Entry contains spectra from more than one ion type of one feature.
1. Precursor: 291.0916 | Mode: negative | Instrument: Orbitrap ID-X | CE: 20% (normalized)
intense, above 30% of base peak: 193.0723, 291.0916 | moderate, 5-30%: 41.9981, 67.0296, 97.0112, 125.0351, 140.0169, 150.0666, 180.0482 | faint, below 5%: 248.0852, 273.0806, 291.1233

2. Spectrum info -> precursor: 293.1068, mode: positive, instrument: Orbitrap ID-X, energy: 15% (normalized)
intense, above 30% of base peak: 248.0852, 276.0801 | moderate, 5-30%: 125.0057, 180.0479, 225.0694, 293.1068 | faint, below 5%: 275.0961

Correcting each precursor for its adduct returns 292.0989 from 291.0916 as [M-H]-, 292.0995 from 293.1068 as [M+H]+.
formula	C13H16N4O2S
fragments	from the [M+H]+ precursor, 276.0801 C13H14N3O2S+; 248.0852 C12H14N3OS+; 225.0694 C10H13N2O2S+; 180.0479 C9H10NOS+; 125.0057 C6H5OS+
smiles	Cc1csc(C(=O)NC(C)(Cn2cccn2)C(N)=O)c1
